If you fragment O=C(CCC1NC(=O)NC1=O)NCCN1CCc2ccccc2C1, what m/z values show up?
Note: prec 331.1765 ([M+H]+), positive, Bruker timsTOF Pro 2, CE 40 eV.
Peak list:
83.061 (21, C4H7N2+), 98.060 (65, C5H8NO+), 127.087 (74, C6H11N2O+), 134.097 (64, C9H12N+), 153.066 (100, C7H9N2O2+), 160.113 (44, C11H14N+), 181.061 (99, C8H9N2O3+), 198.088 (98, C8H12N3O3+)
CCS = 172.5
